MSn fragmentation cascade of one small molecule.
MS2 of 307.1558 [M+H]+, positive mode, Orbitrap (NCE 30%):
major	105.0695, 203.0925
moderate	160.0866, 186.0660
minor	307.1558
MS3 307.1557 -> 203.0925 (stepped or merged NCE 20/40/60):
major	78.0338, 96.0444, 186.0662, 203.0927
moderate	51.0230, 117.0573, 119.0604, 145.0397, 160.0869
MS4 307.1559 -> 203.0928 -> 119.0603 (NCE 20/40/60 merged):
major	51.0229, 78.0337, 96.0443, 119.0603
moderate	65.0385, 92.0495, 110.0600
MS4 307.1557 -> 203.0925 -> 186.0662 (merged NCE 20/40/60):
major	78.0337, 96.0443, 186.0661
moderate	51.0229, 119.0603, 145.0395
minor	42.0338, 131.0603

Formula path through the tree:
C18H19N4O+ -(C8H8)-> C10H11N4O+ -(H3N)-> C10H8N3O+
Question: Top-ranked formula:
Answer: C18H18N4O
Question: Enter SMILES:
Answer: Cc1c(C(=O)NC(C)c2ccccc2)cnn1-c1ccccn1
